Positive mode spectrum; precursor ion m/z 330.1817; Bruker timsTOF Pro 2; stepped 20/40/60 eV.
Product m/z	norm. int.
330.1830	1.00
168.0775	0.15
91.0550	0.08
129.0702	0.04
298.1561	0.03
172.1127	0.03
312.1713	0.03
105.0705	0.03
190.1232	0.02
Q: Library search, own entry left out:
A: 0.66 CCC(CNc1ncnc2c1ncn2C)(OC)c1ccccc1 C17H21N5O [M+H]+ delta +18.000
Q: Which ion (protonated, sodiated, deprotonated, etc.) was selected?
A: [M+H]+
Q: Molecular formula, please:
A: C18H23N3O3
Q: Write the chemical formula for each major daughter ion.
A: 298.1561 C17H20N3O2+, 168.0775 C7H10N3O2+, 129.0702 C10H9+, 91.0550 C7H7+
Q: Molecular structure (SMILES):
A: COCc1nc(O)cc(N2CCC(CO)(c3ccccc3)CC2)n1
